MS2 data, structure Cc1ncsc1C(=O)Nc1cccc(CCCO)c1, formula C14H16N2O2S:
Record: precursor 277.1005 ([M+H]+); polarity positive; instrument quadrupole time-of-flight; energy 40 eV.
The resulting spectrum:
>30%: m/z 100.022 [C4H6NS+]; 126.002 [C5H4NOS+]; 132.045 [C8H6NO+]; 73.011
5-30%: m/z 98.007 [C4H4NS+]; 70.995; 115.055 [C9H7+]
<5%: m/z 104.050 [C7H6N+]; 197.072; 162.037; 77.039 [C6H5+]; 190.032; 91.055 [C7H7+]; 132.081 [C9H10N+]
CCS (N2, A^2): 158.4
